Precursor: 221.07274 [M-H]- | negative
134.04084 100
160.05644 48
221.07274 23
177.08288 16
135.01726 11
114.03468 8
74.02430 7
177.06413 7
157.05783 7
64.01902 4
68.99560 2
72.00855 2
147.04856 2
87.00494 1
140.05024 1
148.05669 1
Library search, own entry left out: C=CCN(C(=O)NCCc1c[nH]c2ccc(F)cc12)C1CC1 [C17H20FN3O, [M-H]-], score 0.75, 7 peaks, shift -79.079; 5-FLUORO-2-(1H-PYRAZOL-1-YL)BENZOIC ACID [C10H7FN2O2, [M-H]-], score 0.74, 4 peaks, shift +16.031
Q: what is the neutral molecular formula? C11H11FN2O2
Composition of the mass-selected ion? C11H10FN2O2-
For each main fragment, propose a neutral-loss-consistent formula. 177.08288 C10H10FN2-, 160.05644 C10H7FN-, 134.04084 C8H5FN-, 114.03468 C8H4N-, 74.02430 C2H4NO2-
Functional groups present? carboxylic acid; primary amine; benzene ring; indole; aryl fluoride
Q: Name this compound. 6-Fluoro-DL-tryptophan
Suggested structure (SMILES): NC(Cc1c[nH]c2cc(F)ccc12)C(=O)O
Instrument: Orbitrap ID-X, MSn scans merged into one pseudo-MS2
Collision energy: NCE 20/30/40/60 merged
